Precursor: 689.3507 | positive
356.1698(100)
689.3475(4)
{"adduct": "[2M+Na]+", "neutral_mass": "333.1801", "formula": "C16H23N5O3", "precursor_ion": "C32H46N10NaO6+", "instrument": "Bruker timsTOF Pro 2", "collision_energy": "20 eV", "ccs": "261.8"}
